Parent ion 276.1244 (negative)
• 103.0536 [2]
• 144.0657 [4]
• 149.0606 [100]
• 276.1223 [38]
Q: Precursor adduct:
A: [M-H]-
Q: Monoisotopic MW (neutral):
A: 277.1314
Q: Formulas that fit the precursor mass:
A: C15H19NO4 (+1.0 ppm), C8H19N7O2S (-1.5 ppm), C13H21F2NOS (+1.7 ppm), C13H24FNS2 (-6.3 ppm), C8H16FN7O3 (+6.5 ppm); 15 CHNOPSFCl formulas within 10 ppm
Q: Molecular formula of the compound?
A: C15H19NO4
Q: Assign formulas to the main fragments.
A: 144.0657 C6H10NO3-
Q: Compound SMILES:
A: O=C(O)CC1CN(C(=O)CCc2ccccc2)CCO1
Q: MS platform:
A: Bruker timsTOF Pro 2
Q: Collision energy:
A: stepped 20/40 eV
Q: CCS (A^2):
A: 176.7
